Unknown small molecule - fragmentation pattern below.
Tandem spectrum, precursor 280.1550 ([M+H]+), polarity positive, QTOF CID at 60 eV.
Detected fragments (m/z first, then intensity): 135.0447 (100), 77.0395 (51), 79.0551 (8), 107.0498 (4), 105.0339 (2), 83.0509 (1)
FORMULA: C15H21NO4
SMILES: C(CO)C1(CNC(=O)c2occ3c2CCC3)CCOC1
